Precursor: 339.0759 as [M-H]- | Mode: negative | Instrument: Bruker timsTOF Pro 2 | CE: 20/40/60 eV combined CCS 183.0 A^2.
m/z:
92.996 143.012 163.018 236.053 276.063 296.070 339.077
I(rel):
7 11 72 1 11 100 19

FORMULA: C16H12F4N2O2
FRAGMENTS: 296.070 C15H10F4NO-; 276.063 C15H9F3NO-; 163.018 C7H3F4-; 143.012 C7H2F3-
NEUTRAL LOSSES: CHNO (isocyanic acid) to 296.070
SMILES: NC(=O)C(NC(=O)c1ccc(F)c(C(F)(F)F)c1)c1ccccc1
